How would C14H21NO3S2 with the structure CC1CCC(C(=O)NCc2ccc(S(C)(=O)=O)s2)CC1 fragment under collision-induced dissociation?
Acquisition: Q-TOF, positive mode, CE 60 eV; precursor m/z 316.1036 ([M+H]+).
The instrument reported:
strong (>30%): 85.0112 113.0064
medium (5-30%): 84.0035
weak (<5%): 94.9959 97.1022 111.9983 112.0223
